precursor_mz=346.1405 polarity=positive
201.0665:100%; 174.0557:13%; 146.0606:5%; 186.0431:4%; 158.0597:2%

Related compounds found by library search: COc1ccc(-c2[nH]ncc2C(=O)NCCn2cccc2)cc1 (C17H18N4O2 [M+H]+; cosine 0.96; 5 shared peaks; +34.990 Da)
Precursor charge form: [M+H]+
Elemental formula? C17H19N3O5
Parent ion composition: C17H20N3O5+
Peak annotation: 201.0665 C11H9N2O2+, 186.0431 C10H6N2O2+
Enter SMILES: COc1ccc(-c2n[nH]cc2C(=O)N2CCOC(CC(=O)O)C2)cc1
MS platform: Bruker timsTOF Pro 2
Energy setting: 40 eV
CCS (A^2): 180.7
